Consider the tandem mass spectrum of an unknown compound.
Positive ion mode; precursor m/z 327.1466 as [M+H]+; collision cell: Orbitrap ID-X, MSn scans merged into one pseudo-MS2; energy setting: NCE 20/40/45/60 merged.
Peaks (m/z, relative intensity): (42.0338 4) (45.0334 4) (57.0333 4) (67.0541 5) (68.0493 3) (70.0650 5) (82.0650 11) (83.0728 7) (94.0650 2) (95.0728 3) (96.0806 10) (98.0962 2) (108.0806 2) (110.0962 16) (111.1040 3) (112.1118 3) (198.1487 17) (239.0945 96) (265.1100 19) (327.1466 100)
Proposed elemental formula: C16H23ClN2O3
Top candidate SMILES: Clc1cnccc1OCC1CCN(CC2COCCO2)CC1
